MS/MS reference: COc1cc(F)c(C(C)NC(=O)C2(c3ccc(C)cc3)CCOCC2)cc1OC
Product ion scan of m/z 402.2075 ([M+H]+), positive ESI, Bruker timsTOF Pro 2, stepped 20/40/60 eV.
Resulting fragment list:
m/z 139.0562 (I=31) = C8H8FO+
m/z 152.0642 (I=62) = C9H9FO+
m/z 153.0359 (I=27) = C8H6FO2+
m/z 168.0592 (I=137) = C9H9FO2+
m/z 175.1130 (I=130)
m/z 183.0827 (I=999) = C10H12FO2+
m/z 246.1498 (I=22)
Collision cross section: 195.0
